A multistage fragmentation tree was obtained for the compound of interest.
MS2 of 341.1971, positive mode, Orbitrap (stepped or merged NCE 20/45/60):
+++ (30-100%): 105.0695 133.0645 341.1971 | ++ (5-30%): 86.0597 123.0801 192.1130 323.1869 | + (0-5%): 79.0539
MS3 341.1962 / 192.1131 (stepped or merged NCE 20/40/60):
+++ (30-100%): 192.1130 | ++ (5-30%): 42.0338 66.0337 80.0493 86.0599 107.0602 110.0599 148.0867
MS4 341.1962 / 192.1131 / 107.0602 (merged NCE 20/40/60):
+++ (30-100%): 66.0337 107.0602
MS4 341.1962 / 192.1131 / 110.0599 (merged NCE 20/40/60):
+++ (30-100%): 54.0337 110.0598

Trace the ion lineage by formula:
C19H25N4O2+, minus C9H11NO gives C10H14N3O+, minus C4H7NO gives C6H7N2+
{"adduct": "[M+H]+", "formula": "C19H24N4O2", "smiles": "Cc1ccc(C)c(C(=O)NCc2nc(C)cc(N3CCOCC3)n2)c1"}
